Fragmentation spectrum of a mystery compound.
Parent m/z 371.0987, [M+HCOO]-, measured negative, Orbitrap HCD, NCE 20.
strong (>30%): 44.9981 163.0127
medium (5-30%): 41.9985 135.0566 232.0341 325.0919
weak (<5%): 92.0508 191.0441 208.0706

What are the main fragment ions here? 163.0127 C5H2F3N2O-, 135.0566 C7H7N2O-, 41.9985 CNO-. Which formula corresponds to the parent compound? C14H13F3N4O2. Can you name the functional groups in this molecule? urea; benzene ring; trifluoromethyl. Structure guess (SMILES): FC(F)(F)c1ccc(=O)n(CCNC(=O)Nc2ccccc2)n1.
